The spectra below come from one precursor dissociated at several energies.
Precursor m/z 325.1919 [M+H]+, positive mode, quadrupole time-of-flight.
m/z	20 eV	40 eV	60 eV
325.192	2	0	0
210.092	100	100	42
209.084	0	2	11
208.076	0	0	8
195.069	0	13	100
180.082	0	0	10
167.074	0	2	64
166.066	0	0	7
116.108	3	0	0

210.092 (C14H12NO+) dominates at low energy and 195.069 (C13H9NO+) at high energy.
fragments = 210.092 C14H12NO+, 209.084 C14H11NO+, 195.069 C13H9NO+, 167.074 C12H9N+
formula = C20H24N2O2
smiles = COC1CCCN(C(=O)c2ccccc2Nc2ccc(C)cc2)C1
